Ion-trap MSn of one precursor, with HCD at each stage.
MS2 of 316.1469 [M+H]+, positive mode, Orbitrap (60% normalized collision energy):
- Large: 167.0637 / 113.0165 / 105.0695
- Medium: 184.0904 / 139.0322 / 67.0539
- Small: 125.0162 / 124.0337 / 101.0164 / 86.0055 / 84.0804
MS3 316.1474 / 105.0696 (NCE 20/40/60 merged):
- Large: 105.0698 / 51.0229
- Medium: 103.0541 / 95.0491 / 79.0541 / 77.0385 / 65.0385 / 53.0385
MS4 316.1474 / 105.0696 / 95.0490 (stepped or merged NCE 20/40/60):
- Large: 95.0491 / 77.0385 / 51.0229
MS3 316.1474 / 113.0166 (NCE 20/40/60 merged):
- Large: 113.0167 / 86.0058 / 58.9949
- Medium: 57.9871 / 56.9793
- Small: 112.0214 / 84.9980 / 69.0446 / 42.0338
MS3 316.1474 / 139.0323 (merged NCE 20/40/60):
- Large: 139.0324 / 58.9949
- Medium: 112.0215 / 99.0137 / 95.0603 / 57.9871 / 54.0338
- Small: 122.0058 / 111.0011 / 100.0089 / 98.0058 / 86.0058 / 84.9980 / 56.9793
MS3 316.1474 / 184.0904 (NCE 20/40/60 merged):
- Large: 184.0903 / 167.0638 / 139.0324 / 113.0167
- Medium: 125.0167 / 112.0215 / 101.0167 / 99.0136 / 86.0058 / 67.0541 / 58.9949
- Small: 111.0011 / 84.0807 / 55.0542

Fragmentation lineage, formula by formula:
C17H22N3OS+, minus C9H13N3OS gives C8H9+
C17H22N3OS+, minus C13H17NO gives C4H5N2S+
C17H22N3OS+, minus C11H15NO gives C6H7N2S+
C17H22N3OS+, minus C9H8O gives C8H14N3S+
1. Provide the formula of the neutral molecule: C17H21N3OS
2. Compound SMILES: Cc1cccc(CC(=O)NCC2CCCN2c2nccs2)c1
